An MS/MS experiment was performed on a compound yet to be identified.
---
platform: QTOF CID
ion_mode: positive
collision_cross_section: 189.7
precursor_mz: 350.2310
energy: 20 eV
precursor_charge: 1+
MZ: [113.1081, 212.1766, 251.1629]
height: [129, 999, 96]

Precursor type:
[M+H]+
What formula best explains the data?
C16H27N7O2
Top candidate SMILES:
CC(C(=O)N1CCCC1)N1CCN(C(=O)NCc2ncn(C)n2)CC1
